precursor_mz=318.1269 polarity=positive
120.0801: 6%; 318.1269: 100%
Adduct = [M+H]+
Neutral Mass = 317.1198
Candidate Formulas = C16H19N3O2S (-0.5 ppm), C13H23ClF3NS (+1.4 ppm), C12H22ClF2NO4 (-2.9 ppm); 25 CHNOPSFCl formulas within 5 ppm
Formula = C16H19N3O2S
Groups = aniline nitrogen, sulfonamide, benzene ring, pyridine, piperidine
Smiles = C1CCCN(S(=O)(=O)c2ccc(N)cc2)C1c1cccnc1
Instrument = Orbitrap ID-X
Collision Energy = NCE 20
